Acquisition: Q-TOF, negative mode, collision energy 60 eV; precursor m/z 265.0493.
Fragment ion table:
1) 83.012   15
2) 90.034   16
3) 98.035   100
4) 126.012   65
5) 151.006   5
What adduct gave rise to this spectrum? [M-H]-
Which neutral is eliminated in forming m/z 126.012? C5H5N3O2
Deduce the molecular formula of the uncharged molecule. C11H11ClN4O2
Sum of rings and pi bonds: 8
Identify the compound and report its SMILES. Cn1ncn(CC(=O)Nc2cccc(Cl)c2)c1=O
